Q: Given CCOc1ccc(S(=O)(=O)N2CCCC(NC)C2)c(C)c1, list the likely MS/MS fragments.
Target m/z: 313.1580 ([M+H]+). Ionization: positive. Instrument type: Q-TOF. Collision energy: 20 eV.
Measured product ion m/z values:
productMz = [135.0816, 199.0432, 228.0700, 282.1164, 313.1592];
I = [0.03, 0.51, 0.03, 1.00, 1.00];
ion = ["C9H11O+", "C9H11O3S+", "C10H14NO3S+", "C14H20NO3S+", "C15H25N2O3S+"]
CCS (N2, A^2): 174.3
